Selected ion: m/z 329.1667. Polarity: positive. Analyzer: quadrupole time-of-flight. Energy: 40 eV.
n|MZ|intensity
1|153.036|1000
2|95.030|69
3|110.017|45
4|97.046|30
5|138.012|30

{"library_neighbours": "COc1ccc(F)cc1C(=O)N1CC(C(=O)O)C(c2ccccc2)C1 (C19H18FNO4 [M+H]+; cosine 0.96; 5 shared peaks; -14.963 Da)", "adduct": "[M+H]+", "candidate_formulas": "C10H23F2N6O2P (+1.8 ppm), C19H21FN2O2 (+2.2 ppm), C13H23F3N2O4 (-4.8 ppm), C14H21F5N2O (+6.2 ppm), C10H25ClN6O4 (-9.6 ppm); 42 CHNOPSFCl formulas within 10 ppm", "formula": "C19H21FN2O2", "precursor_ion": "C19H22FN2O2+", "smiles": "COc1ccc(F)cc1C(=O)N1CC(CN)C(c2ccccc2)C1"}
